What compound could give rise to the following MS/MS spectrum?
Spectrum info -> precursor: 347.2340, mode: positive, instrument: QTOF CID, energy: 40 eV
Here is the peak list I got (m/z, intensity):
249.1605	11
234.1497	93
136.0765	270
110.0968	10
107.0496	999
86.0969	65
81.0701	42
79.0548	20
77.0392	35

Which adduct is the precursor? [M+H]+. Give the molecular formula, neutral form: C20H30N2O3. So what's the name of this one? N-cyclopropyl-N-ethyl-2-[(4-hydroxycyclohexyl)[(3-hydroxyphenyl)methyl]amino]acetamide. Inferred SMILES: CCN(C(=O)CN(Cc1cccc(O)c1)C1CCC(O)CC1)C1CC1.
